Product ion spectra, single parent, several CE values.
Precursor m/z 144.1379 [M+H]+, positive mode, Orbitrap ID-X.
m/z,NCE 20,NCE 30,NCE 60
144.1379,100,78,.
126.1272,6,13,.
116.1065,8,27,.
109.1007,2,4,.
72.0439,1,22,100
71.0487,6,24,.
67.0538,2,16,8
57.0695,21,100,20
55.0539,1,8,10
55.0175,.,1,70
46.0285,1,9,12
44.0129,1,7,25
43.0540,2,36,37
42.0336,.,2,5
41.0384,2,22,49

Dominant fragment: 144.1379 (C8H18NO+) at low energy, 72.0439 (C3H6NO+) at high energy.
Chemical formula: C8H17NO. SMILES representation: CCCC(CCC)C(N)=O. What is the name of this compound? Valpromide.
